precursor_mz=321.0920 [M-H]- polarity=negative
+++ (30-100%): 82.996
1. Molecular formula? C15H18N2O4S
2. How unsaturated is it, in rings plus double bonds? 8
3. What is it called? 1-[4-(thiophene-3-amido)piperidine-1-carbonyl]cyclopropane-1-carboxylic acid
4. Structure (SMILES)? O=C(NC1CCN(C(=O)C2(C(=O)O)CC2)CC1)c1ccsc1
5. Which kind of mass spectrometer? Bruker timsTOF Pro 2
6. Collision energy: 60 eV
7. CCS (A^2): 173.5
